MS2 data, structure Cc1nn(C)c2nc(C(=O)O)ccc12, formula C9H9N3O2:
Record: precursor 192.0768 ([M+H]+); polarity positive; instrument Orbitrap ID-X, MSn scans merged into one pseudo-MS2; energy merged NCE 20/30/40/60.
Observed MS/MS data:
m=64.018 i=10; m=65.038 i=4; m=78.034 i=6; m=79.029 i=2; m=92.049 i=5
m=105.045 i=9; m=118.040 i=3; m=119.060 i=7; m=130.040 i=4; m=131.048 i=2
m=146.071 i=9; m=164.082 i=100; m=192.077 i=30
